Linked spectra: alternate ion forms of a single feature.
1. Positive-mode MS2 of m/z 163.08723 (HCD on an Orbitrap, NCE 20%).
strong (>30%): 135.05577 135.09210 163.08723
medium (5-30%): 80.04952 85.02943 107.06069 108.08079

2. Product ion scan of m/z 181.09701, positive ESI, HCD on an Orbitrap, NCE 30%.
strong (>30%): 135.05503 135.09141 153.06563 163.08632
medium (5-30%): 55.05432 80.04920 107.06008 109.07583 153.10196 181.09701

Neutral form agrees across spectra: 180.0905 from 163.08723 as [M+H-H2O]+, 180.0897 from 181.09701 as [M+H]+.
Formula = C9H12N2O2
Fragments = from the [M+H-H2O]+ precursor, 135.09210 C8H11N2+; 135.05577 C7H7N2O+; 107.06069 C6H7N2+; 80.04952 C5H6N+
Smiles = CCn1cc(C(=O)O)c(C2CC2)n1
